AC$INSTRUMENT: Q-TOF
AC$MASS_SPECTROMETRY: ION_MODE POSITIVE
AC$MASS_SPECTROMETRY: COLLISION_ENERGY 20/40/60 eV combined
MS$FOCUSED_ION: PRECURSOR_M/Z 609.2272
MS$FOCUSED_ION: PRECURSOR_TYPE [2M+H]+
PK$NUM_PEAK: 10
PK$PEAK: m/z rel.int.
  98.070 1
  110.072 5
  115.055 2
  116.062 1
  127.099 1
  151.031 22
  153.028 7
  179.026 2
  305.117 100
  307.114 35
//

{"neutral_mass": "304.1091", "formula": "C15H17ClN4O", "precursor_ion": "C30H35Cl2N8O2+", "smiles": "c1cc(Cl)ccc1C1(C(=O)NCc2nnc(C)n2C)CC1"}
